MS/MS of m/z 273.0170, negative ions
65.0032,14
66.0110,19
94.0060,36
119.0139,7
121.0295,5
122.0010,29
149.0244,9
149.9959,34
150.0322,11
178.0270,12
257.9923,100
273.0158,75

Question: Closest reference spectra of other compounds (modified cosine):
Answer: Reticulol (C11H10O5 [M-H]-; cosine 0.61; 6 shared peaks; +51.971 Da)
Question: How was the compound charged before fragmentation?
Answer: [M-H]-
Question: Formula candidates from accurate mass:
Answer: C9H13ClF2O3S (+0.3 ppm), C11H11ClO6 (-0.5 ppm), C12H15ClOS2 (-3.7 ppm), C12H12ClFO2S (+4.5 ppm); 29 CHNOPSFCl formulas within 5 ppm
Question: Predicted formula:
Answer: C11H11ClO6
Question: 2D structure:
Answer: COc1c(O)c(Cl)c2c(c1O)C(=O)OC(C)C2O
Question: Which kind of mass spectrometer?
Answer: Orbitrap ID-X, MSn scans merged into one pseudo-MS2
Question: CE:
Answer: NCE 20/30/40/60 merged
